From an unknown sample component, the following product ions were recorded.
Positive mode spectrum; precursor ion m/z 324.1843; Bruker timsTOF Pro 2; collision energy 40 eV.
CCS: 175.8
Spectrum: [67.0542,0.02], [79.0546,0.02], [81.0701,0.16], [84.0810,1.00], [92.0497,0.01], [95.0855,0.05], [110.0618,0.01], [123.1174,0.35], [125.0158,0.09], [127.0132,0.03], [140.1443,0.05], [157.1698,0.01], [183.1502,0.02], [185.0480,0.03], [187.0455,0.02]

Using [M+H]+, the arithmetic 324.1843 - 1.0073 gives 323.1770 Da for M.
Mass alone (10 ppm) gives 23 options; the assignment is C17H26ClN3O, error +1.8 ppm, RDBE 6.
How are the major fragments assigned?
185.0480 C8H10ClN2O+, loss of C9H17N
140.1443 C9H18N+, loss of C8H9ClN2O
125.0158 C7H6Cl+, loss of C10H21N3O; chlorobenzyl
123.1174 C9H15+, loss of C8H12ClN3O
95.0855 C7H11+, loss of C10H16ClN3O
84.0810 C5H10N+, loss of C12H17ClN2O; tetrahydropyridinium (piperidine type)
81.0701 C6H9+, loss of C11H18ClN3O
Product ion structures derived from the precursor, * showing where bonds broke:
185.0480 *NC(=O)NCc1ccccc1Cl
140.1443 *C1CC(C)(C)NC(C)(C)C1
125.0158 *Cc1ccccc1Cl
Confirmed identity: 1-[(2-chlorophenyl)methyl]-3-(2,2,6,6-tetramethylpiperidin-4-yl)urea, C17H26ClN3O, CC1(C)CC(NC(=O)NCc2ccccc2Cl)CC(C)(C)N1
